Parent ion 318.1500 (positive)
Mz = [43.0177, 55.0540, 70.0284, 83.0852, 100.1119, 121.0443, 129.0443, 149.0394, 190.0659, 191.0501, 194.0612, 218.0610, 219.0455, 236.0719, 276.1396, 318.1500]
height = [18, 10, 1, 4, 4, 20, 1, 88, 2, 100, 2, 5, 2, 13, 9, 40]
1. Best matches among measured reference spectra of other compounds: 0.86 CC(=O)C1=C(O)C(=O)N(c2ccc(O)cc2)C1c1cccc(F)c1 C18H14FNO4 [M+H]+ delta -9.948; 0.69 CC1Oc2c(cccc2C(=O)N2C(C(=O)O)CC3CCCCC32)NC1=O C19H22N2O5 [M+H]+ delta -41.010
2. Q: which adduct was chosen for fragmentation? [M+H]+
3. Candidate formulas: C18H20FNO3 (0.0 ppm), C8H18F3N7O3 (+1.3 ppm), C14H19N7S (+1.4 ppm), C13H21ClFN5O (+2.7 ppm), C15H21F2NO4 (-3.6 ppm); 20 CHNOPSFCl formulas within 5 ppm
4. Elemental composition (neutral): C18H20FNO3
5. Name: 4-acetyl-1-cyclohexyl-5-(4-fluorophenyl)-3-hydroxy-1,5-dihydro-2H-pyrrol-2-one
6. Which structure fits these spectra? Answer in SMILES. CC(=O)C1=C(O)C(=O)N(C2CCCCC2)C1c1ccc(F)cc1
7. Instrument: Orbitrap ID-X
8. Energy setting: stepped or merged NCE 20/30/60
